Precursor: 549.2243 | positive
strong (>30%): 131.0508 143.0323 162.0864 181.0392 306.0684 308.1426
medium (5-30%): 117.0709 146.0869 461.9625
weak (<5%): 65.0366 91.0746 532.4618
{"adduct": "[2M+Na]+", "formula": "C12H14FN5O", "smiles": "C(=O)(Nc1nncn1C)c1ccc(N(C)C)cc1F", "instrument": "Bruker timsTOF Pro 2", "collision_energy": "60 eV", "ccs": "215.4"}
